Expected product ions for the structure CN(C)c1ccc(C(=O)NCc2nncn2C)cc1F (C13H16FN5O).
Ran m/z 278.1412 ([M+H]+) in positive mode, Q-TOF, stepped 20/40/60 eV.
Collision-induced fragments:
(91.055 5) | (95.030 3) C6H4F+ | (97.046 3) C6H6F+ | (109.046 7) C7H6F+ | (110.052 4) | (117.058 4) | (118.065 4) C8H8N+ | (122.040 5) C7H5FN+ | (123.049 10) C7H6FN+ | (138.072 11) C8H9FN+ | (166.067 100) C9H9FNO+ | (278.142 3) C13H17FN5O+
